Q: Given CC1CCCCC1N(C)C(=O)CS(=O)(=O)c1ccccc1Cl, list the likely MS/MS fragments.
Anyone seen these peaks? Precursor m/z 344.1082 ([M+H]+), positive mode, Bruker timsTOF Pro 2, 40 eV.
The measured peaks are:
high (>30%): 97.1018; 111.0002; 158.9671; 174.9619; 230.0041
mid (5-30%): 138.9950; 139.0065; 248.0148
